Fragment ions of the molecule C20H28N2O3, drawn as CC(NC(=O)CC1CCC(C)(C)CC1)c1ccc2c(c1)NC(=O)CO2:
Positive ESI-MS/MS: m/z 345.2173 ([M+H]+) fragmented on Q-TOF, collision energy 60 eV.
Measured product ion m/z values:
(77.039 96) "C6H5+"; (91.054 1000) "C7H7+"; (103.055 271) "C8H7+"; (106.066 230) "C7H8N+"; (118.066 129) "C8H8N+"; (119.051 817) "C8H7O+"; (120.082 358) "C8H10N+"; (130.066 108) "C9H8N+"; (131.050 141) "C9H7O+"; (133.053 103) "C8H7NO+"; (148.076 756) "C9H10NO+"; (176.071 650) "C10H10NO2+"
Collision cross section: 193.3
